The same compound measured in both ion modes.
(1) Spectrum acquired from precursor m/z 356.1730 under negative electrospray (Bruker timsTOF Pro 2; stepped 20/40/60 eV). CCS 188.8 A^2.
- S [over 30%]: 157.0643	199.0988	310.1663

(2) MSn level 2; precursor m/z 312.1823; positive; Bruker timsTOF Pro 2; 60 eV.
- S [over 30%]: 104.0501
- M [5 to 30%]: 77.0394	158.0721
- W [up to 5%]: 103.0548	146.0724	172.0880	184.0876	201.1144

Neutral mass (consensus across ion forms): 311.1748 from 356.1730 as [M+HCOO]-, 311.1750 from 312.1823 as [M+H]+
Anyone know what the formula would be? C17H21N5O
Top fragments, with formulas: from the [M+HCOO]- precursor, 310.1663 C17H20N5O-; 199.0988 C11H11N4-
What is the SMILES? O=C(NCC1CCC1)N1CCn2c(nnc2-c2ccccc2)C1
Can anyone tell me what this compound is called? N-(cyclobutylmethyl)-3-phenyl-5H,6H,7H,8H-[1,2,4]triazolo[4,3-a]pyrazine-7-carboxamide
